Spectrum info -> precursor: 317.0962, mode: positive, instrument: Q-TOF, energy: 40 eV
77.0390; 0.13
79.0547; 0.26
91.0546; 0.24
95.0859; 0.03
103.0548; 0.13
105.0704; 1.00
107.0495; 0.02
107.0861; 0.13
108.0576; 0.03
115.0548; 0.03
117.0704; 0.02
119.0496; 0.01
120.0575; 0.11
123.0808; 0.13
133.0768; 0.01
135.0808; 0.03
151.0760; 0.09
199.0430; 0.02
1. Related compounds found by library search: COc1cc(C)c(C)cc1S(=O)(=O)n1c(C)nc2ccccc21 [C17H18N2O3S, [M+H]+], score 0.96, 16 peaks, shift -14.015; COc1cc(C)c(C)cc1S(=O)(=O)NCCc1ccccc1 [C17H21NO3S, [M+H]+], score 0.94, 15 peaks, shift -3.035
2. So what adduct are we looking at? [M+H]+
3. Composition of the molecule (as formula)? C16H16N2O3S
4. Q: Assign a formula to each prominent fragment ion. 105.0704 C8H9+; 103.0548 C8H7+; 91.0546 C7H7+
5. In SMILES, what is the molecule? COc1cc(C)c(C)cc1S(=O)(=O)n1cnc2ccccc21
6. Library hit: 1-(2-methoxy-4,5-dimethylbenzenesulfonyl)-1H-1,3-benzodiazole
